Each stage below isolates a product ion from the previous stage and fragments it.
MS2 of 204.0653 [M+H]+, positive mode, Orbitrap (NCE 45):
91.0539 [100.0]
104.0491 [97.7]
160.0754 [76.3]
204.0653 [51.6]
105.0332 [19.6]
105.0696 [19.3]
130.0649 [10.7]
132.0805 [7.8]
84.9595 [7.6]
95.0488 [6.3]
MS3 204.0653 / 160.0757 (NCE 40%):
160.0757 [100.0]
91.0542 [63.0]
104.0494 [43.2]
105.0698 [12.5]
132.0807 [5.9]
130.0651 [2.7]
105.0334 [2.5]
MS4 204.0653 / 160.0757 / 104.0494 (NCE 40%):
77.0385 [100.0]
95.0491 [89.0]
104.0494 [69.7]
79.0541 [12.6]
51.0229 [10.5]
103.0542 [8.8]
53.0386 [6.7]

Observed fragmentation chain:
C11H10NO3+, minus CO2 gives C10H10NO+, minus C3H4O gives C7H6N+
Formula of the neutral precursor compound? C11H9NO3. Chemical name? 4-methyl-2-phenyl-1,3-oxazole-5-carboxylic Acid. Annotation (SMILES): Cc1nc(-c2ccccc2)oc1C(=O)O.
